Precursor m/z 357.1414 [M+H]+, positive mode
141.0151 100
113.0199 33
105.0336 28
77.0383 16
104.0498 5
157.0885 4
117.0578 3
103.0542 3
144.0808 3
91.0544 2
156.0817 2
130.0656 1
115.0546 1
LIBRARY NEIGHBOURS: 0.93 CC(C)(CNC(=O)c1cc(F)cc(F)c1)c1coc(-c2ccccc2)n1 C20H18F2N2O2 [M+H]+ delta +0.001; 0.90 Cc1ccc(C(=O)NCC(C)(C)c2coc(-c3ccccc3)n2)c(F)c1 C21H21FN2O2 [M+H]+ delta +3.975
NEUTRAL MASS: 356.1336
FORMULA: C20H18F2N2O2
FRAGMENTS: 157.0885 C11H11N+, 141.0151 C7H3F2O+, 117.0578 C8H7N+, 113.0199 C6H3F2+, 105.0336 C7H5O+, 104.0498 C7H6N+, 77.0383 C6H5+
DIAGNOSTIC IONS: 105.0336 = benzoyl, 77.0383 = phenyl
SMILES: CC(C)(CNC(=O)c1ccc(F)cc1F)c1coc(-c2ccccc2)n1
NAME: 2,4-difluoro-N-[2-methyl-2-(2-phenyl-1,3-oxazol-4-yl)propyl]benzamide
INSTRUMENT: Bruker timsTOF Pro 2
COLLISION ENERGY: 60 eV
CCS: 180.2
